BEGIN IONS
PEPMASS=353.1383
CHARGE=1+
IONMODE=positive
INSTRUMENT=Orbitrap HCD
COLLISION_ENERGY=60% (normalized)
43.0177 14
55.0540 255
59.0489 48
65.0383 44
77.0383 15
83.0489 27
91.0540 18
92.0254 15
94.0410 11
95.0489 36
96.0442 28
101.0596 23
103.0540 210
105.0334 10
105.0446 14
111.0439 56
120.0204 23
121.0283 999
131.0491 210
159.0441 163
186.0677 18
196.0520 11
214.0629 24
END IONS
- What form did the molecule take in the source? [M+H]+
- Monoisotopic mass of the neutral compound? 352.1311
- Anyone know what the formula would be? C21H20O5
- Write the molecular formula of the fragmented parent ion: C21H21O5+
- Which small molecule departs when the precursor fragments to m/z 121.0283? C14H16O3
- Candidate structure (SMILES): c1(OCC#C)ccc(C(=O)c2ccc(OCCCCC(=O)O)cc2)cc1
